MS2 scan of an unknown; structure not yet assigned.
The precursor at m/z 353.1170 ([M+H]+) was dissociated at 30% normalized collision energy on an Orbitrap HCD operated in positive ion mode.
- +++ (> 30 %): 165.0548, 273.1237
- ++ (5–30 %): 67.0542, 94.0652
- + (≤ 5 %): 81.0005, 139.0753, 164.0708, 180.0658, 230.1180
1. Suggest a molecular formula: C16H20N2O5S
2. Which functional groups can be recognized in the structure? methoxy, benzene ring
3. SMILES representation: COc1ccc(-c2nc(C3(S(C)(=O)=O)CCCC3)no2)cc1OC
